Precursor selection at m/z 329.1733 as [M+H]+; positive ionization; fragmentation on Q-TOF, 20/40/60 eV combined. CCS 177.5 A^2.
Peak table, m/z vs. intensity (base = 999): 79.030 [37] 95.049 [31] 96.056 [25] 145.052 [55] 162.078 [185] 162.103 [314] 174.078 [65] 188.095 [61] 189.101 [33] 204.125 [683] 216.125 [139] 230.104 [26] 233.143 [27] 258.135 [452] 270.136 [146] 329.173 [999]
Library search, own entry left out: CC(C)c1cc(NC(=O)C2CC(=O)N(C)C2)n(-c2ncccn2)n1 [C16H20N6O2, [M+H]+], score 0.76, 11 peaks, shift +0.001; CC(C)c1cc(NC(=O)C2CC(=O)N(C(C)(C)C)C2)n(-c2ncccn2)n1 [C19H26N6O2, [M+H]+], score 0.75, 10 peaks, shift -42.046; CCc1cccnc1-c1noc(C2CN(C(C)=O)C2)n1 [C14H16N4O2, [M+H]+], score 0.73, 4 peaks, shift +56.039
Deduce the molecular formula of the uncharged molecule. C16H20N6O2
Give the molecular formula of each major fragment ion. 270.136 C14H16N5O+; 258.135 C13H16N5O+; 204.125 C10H14N5+; 162.103 C9H12N3+; 162.078 C7H8N5+
Give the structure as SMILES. CC(=O)N1CC(C(=O)Nc2cc(C(C)C)nn2-c2ncccn2)C1
